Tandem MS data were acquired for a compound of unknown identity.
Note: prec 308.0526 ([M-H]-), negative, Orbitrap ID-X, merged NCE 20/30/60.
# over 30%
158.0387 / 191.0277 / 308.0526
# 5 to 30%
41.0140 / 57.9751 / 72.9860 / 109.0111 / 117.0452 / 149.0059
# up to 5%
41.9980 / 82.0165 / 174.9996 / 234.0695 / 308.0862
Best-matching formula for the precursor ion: C13H14N3O2S2-. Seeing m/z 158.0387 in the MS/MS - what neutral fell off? C8H6OS. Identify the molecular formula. C13H15N3O2S2. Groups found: amide; thioether; benzene ring. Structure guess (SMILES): C(Sc1ccccc1)C(=O)Nc1nnc(COCC)s1.
